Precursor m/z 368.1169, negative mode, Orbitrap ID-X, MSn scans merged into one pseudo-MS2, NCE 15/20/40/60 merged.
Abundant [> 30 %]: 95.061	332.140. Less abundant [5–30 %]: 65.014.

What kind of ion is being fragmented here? [M+Cl]-. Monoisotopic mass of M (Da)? 333.1477. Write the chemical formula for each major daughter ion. 332.140 C20H18N3O2-, 95.061 C5H7N2-. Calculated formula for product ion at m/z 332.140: C20H18N3O2-. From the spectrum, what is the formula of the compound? C20H19N3O2. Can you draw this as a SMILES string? Cc1cccc(C(=O)Nc2ccc(C(=O)n3nc(C)cc3C)cc2)c1.
